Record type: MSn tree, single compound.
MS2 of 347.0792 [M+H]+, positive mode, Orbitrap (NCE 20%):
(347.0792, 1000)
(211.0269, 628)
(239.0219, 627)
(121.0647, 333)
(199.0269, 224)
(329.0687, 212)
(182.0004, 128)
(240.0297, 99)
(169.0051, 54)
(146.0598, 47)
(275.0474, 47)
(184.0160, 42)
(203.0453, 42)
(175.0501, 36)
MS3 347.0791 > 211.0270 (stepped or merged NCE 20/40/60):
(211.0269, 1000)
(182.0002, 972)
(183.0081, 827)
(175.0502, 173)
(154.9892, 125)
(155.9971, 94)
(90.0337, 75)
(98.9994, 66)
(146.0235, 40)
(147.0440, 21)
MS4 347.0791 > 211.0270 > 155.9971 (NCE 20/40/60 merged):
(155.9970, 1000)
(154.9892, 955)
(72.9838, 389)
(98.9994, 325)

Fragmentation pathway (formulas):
C17H16ClN2O4+ -(C8H8O2)-> C9H8ClN2O2+ -(C2H3N2)-> C7H5ClO2+
Molecular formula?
C17H15ClN2O4
Which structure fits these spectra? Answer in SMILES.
Cc1ccc(OCC(=O)NN=Cc2cc3c(cc2Cl)OCO3)cc1
